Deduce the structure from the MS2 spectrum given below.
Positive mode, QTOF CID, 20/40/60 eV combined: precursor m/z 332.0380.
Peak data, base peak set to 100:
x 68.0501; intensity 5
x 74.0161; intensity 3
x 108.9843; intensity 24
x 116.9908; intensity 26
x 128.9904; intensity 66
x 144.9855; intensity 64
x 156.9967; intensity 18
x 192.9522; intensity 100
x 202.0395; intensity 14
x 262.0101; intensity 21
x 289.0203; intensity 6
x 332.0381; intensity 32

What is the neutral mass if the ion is [M+H]+? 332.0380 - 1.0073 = 331.0307 Da.
Formula: C11H11ClFN5O2S, +0.4 ppm, RDBE 8 (one of 93 candidates at 10 ppm).
Proposed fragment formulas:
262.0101 C10H10ClFNO2S+, loss of CH2N4
202.0395 C5H8N5O2S+, loss of C6H4ClF
192.9522 C6H3ClFO2S+, loss of C5H9N5
128.9904 C6H3ClF+, loss of C5H9N5O2S
108.9843 C6H2Cl+, loss of C5H10FN5O2S
Here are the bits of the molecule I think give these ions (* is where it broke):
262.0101 *C1CCN(S(=O)(=O)c2ccc(Cl)cc2F)C1
202.0395 *S(=O)(=O)N1CCC(c2nn[nH]n2)C1
192.9522 *S(=O)(=O)c1ccc(Cl)cc1F
128.9904 *c1ccc(Cl)cc1F
Best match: C1CC(c2nn[nH]n2)CN1S(=O)(=O)c1ccc(Cl)cc1F [C11H11ClFN5O2S]
